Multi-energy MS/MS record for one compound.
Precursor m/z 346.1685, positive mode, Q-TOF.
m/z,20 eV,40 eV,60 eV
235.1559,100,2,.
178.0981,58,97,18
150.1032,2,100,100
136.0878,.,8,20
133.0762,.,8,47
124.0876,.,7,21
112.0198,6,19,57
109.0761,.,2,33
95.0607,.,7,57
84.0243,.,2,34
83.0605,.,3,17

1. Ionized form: [M+H]+
2. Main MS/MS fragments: 235.1559 C12H19N4O+, 178.0981 C9H12N3O+, 133.0762 C8H9N2+, 112.0198 C5H3FNO+, 109.0761 C6H9N2+, 95.0607 C5H7N2+, 84.0243 C4H3FN+, 83.0605 C4H7N2+
3. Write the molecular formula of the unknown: C17H20FN5O2
4. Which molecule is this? N-[(2R,3R)-1-cyclopropyl-2-(1-methyl-1H-pyrazol-5-yl)-6-oxopiperidin-3-yl]-4-fluoro-1H-pyrrole-2-carboxamide
5. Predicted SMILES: Cn1nccc1C1C(NC(=O)c2cc(F)c[nH]2)CCC(=O)N1C1CC1
